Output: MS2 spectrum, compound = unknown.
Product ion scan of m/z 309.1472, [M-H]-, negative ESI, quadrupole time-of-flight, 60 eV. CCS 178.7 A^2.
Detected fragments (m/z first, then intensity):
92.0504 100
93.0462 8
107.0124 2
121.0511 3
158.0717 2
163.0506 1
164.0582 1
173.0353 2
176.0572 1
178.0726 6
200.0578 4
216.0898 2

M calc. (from [M-H]-): 309.1472 + 1.0073 = 310.1545 Da
30 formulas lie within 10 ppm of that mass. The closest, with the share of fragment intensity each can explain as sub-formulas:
C16H18N6O +0.9 ppm, 100%
C13H19FN6O2 -2.8 ppm, 97%
C11H18F4N6 +5.1 ppm, 99%
C15H22N2O5 +5.2 ppm, 97%
The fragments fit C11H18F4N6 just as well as C16H18N6O, but the true formula is C16H18N6O (+0.9 ppm, RDBE 11).
Consistent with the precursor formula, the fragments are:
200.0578 C9H6N5O-, loss of C7H11N
178.0726 C7H8N5O-, loss of C9H9N
92.0504 C6H6N-, loss of C10H11N5O
Interpreted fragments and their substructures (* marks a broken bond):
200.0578 *C1CCN(c2nc3c(cnn3*)c(=O)[nH]2)C1
92.0504 *Nc1ccccc1
Result: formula C16H18N6O, SMILES Cn1ncc2c(=O)[nH]c(N3CCC(Nc4ccccc4)C3)nc21
